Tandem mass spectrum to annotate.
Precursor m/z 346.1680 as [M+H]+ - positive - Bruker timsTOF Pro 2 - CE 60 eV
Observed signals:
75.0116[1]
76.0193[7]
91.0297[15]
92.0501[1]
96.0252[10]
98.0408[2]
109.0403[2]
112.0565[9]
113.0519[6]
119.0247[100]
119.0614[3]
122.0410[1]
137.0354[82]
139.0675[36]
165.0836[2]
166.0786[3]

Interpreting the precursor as [M+H]+ gives M = 346.1680 - 1.0073, i.e. 345.1607 Da.
Accurate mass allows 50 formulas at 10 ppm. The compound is C17H20FN5O2 (+1.8 ppm, 10 rings plus double bonds).
Working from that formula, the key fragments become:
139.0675 C7H8FN2+, loss of C10H13N3O2
137.0354 C6H5N2O2+, loss of C11H16FN3
113.0519 C5H6FN2+, loss of C12H15N3O2
96.0252 C5H3FN+, loss of C12H18N4O2
Substructure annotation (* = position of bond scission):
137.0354 *Oc1ccc(NC(*)=O)cn1
113.0519 *N(*)c1ncccc1F
96.0252 *c1ncccc1F
All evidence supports C17H20FN5O2 with the connectivity c1ccc(F)c(N2CCN(C(=O)Nc3ccc(OCC)nc3)CC2)n1.
